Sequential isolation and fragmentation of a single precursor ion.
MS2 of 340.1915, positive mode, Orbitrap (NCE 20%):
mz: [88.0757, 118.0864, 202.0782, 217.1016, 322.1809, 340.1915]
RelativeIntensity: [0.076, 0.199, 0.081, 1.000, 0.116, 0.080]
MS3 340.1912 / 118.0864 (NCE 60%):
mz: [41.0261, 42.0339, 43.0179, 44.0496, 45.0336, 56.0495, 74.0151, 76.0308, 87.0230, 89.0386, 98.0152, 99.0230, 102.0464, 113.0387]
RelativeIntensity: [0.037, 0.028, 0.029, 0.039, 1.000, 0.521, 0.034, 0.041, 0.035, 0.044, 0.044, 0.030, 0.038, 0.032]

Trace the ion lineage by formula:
C21H26NO3+, minus C16H14O gives C5H12NO2+
Q: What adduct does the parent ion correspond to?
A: [M+H]+
Q: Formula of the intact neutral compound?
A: C21H25NO3
Q: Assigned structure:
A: OCCN(CC#CCC(O)(c1ccccc1)c1ccccc1)CCO
